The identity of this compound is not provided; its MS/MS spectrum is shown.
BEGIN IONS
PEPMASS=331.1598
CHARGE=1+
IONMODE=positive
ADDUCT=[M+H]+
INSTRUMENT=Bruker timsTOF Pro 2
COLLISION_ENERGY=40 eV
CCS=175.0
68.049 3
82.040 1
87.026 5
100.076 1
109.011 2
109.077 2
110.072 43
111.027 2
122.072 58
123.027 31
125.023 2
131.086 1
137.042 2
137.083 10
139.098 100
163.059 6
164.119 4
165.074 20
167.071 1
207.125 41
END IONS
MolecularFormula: C17H22N4OS
Report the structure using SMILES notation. CC(C)C(Sc1ccccc1)C(=O)NCc1nnc2n1CCC2
Compound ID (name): 3-methyl-2-(phenylsulfanyl)-N-({5H,6H,7H-pyrrolo[2,1-c][1,2,4]triazol-3-yl}methyl)butanamide
